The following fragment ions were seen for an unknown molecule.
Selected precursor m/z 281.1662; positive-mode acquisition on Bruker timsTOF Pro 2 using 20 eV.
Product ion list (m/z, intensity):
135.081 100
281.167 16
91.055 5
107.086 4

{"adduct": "[M+H]+", "precursor_ion": "C15H22FN2O2+", "formula": "C15H21FN2O2", "smiles": "CCOc1ccccc1CN(C)C(=O)C1(F)CCNC1"}
